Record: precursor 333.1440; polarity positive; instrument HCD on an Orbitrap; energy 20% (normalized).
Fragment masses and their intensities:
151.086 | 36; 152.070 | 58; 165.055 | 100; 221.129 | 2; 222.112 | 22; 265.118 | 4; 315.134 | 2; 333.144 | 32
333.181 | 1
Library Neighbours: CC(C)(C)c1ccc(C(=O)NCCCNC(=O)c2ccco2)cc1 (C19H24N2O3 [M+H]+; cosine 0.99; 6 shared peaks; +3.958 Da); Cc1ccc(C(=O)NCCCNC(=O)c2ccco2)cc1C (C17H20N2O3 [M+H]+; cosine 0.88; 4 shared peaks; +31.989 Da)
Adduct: [M+H]+
Neutral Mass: 332.1372
Candidate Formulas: C17H20N2O5 (-1.5 ppm), C12H20F4N2O4 (+2.4 ppm), C8H22F2N8S2 (-2.9 ppm); 28 CHNOPSFCl formulas within 5 ppm
Formula: C17H20N2O5
Fragments: 265.118 C13H17N2O4+, 222.112 C12H16NO3+, 165.055 C9H9O3+, 152.070 C8H10NO2+, 151.086 C8H11N2O+
Smiles: COc1cc(OC)cc(C(=O)NCCCNC(=O)c2ccco2)c1
